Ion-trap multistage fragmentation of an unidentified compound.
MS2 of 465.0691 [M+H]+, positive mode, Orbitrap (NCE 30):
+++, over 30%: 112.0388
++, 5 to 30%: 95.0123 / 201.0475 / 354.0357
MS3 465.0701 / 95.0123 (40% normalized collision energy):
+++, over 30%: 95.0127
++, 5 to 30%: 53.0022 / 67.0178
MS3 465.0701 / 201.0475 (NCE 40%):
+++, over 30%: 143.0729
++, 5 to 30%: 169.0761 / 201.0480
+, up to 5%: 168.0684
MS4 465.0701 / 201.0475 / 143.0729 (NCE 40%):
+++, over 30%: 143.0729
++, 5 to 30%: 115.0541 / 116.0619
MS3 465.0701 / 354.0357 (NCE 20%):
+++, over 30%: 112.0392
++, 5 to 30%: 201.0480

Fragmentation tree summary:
C22H17N4O4S2+, minus C17H14N4O2S2 gives C5H3O2+
C22H17N4O4S2+, minus C5H5NO2 gives C17H12N3O2S2+
Which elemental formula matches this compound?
C22H16N4O4S2
Any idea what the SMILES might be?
O=C(NC(=S)Nc1cccc2c(NC(=S)NC(=O)c3ccco3)cccc12)c1ccco1
